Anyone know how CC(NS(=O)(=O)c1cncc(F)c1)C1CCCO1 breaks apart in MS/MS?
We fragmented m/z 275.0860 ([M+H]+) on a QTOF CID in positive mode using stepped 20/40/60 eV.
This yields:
(70.021; 5)
(70.065; 6)
(76.018; 5)
(79.054; 5)
(81.070; 13)
(96.025; 33)
(97.032; 79)
(97.065; 7)
(99.081; 100)
(112.076; 6)
(113.084; 4)
(114.036; 20)
(114.092; 33)
(177.014; 80)
(179.010; 4)
(203.029; 19)
(275.087; 54)
